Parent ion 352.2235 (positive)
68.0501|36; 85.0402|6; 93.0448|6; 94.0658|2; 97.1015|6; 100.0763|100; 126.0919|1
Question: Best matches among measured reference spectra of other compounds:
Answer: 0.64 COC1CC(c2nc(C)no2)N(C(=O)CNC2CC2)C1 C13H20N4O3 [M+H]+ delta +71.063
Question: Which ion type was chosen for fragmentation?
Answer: [M+H]+
Question: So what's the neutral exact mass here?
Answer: 351.2158
Question: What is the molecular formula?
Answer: C18H29N3O4
Question: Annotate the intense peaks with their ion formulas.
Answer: 100.0763 C5H10NO+; 97.1015 C7H13+; 93.0448 C5H5N2+; 85.0402 C3H5N2O+; 68.0501 C4H6N+
Question: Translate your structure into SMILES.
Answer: C1C(OC)CC(c2nnc(C)o2)N1C(=O)C(C)OC1CCCC(C)C1
Question: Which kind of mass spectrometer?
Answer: Bruker timsTOF Pro 2
Question: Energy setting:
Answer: 60 eV
Question: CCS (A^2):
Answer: 186.4
